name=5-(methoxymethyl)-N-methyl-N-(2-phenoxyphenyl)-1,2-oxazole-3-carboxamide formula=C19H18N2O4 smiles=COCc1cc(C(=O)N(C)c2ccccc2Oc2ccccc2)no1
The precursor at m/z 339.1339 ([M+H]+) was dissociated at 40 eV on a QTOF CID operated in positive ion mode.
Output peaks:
MZ           rel. int.    Annotation
140.035      495          C6H6NO3+
145.077      268
173.072      223          C10H9N2O+
174.053      189
198.092      262          C13H12NO+
199.100      478          C13H13NO+
201.067      1000         C11H9N2O2+
226.087      591          C14H12NO2+
